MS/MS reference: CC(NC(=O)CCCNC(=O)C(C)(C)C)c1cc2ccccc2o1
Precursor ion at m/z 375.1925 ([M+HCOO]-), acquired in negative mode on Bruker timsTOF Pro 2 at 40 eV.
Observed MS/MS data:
100.0786;2
119.0509;9
160.0771;100
223.1445;10
329.1878;18
